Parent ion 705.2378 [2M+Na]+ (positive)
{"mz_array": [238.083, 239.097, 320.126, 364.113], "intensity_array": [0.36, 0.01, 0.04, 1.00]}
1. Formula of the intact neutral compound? C17H18F3NO3
2. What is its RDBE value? 8
3. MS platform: Bruker timsTOF Pro 2
4. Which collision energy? 40 eV
5. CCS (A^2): 256.9
